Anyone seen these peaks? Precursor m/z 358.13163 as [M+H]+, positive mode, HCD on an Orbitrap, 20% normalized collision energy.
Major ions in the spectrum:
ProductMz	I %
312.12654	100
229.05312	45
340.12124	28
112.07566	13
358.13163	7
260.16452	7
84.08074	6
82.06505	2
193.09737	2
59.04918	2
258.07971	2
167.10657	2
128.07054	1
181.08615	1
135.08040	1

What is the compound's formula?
C16H23NO6S
Any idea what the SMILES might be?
c1c(S(=O)(=O)N2CCCC(C(=O)O)C2)ccc(OCCOC)c1C
